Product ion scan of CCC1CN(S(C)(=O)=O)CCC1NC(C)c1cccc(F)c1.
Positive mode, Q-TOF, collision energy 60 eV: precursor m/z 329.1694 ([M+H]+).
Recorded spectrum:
# Product m/z	Relative intensity	assignment
70.065	3	C4H8N+
77.039	40	C6H5+
82.065	3	C5H8N+
97.046	5	C6H6F+
102.047	3	C8H6+
103.055	100
112.113	11	C7H14N+
123.061	27	C8H8F+
Collision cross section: 171.0
